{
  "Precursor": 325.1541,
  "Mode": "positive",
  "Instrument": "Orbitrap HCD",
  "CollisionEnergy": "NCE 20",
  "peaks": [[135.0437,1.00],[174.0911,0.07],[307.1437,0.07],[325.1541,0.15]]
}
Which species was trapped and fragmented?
[M+H]+
Monoisotopic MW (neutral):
324.1474
Can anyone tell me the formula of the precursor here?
C19H21N2O3+
Peak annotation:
307.1437 C19H19N2O2+, 174.0911 C11H12NO+, 135.0437 C8H7O2+
Write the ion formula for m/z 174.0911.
C11H12NO+
Characteristic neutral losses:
H2O (water) to 307.1437
Marker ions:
135.0437 = methylenedioxybenzyl or methoxybenzoyl
Top-ranked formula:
C19H20N2O3
What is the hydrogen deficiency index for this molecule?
11
Which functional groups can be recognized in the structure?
amide; lactam; methoxy; benzene ring
Compound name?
2-methoxy-N-[1-(4-methylphenyl)-2-oxopyrrolidin-3-yl]benzamide
Candidate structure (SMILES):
COc1ccccc1C(=O)NC1CCN(c2ccc(C)cc2)C1=O
